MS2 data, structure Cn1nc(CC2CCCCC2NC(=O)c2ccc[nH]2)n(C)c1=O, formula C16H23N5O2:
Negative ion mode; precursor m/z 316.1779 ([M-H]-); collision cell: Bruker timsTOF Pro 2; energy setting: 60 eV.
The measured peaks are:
66.0363 : 1.00
67.0331 : 0.08
93.0454 : 0.07
111.0448 : 0.29
179.1054 : 0.06
CCS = 180.0
